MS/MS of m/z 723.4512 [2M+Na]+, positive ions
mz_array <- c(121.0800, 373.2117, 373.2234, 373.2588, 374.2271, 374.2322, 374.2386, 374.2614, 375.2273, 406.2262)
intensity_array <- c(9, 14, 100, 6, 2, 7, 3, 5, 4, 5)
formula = C18H30N4O3
precursor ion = C36H60N8NaO6+
instrument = Bruker timsTOF Pro 2
collision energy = 20/40/60 eV combined
ccs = 267.7
